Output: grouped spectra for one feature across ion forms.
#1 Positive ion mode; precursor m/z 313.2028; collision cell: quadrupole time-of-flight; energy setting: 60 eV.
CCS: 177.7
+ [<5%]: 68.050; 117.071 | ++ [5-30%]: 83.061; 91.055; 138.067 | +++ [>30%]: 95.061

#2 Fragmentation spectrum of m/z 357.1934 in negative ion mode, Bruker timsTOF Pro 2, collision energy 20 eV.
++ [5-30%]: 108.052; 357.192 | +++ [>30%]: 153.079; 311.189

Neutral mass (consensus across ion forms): 312.1955 from 313.2028 as [M+H]+, 312.1952 from 357.1934 as [M+HCOO]-
1. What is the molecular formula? C18H24N4O
2. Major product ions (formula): from the [M+HCOO]- precursor, 311.189 C18H23N4O-; 153.079 C6H9N4O-
3. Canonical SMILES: Cn1nccc1CNC(=O)NC1(Cc2ccccc2)CCCC1
4. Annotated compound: 1-(1-benzylcyclopentyl)-3-[(1-methyl-1H-pyrazol-5-yl)methyl]urea
